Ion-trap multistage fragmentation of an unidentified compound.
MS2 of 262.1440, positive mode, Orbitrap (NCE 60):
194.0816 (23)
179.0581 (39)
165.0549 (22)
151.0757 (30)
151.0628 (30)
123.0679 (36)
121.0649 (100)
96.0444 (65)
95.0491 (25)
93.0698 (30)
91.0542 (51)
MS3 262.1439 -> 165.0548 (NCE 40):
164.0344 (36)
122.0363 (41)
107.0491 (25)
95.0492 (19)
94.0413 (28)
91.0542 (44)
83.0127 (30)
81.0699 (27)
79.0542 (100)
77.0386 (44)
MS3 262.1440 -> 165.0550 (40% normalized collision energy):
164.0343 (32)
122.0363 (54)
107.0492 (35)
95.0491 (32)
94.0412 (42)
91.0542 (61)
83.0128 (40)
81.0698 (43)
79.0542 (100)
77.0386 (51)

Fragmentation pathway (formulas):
C15H20NO3+ -(C6H11N)-> C9H9O3+
C15H20NO3+ -(C6H11N)-> C9H9O3+
{"adduct": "[M+H]+", "formula": "C15H19NO3", "name": "Zinnimidine", "smiles": "COc1c(C)c(OCC=C(C)C)cc2c1CNC2=O", "reported_from": "Alternaria porri, Alternaria cichorii"}
